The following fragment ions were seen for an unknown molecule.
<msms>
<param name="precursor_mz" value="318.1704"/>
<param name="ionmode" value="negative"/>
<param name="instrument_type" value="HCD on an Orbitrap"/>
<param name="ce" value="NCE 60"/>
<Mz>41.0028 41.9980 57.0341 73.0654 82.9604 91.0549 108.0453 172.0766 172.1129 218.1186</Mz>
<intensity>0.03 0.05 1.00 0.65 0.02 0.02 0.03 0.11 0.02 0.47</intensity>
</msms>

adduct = [M-H]-
formula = C18H25NO4
smiles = CC(C)(C)OC(=O)N1CCC(Cc2ccccc2)(C(=O)O)CC1
